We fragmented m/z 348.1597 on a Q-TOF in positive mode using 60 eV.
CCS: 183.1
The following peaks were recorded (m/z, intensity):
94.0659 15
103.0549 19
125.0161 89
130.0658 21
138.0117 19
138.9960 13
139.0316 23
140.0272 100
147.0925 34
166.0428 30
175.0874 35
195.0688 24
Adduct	[M+H]+
Formula	C17H22ClN5O
Smiles	CC(C)(C)n1cc(CN2CCNC(=O)C2c2ccccc2Cl)nn1
